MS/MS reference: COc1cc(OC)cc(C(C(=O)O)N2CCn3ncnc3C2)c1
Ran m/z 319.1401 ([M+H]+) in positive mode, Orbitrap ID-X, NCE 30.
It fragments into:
125.082 62
139.075 15
151.075 6
161.083 5
163.039 8
165.091 17
167.070 5
192.102 50
195.065 100
232.108 8
275.150 15
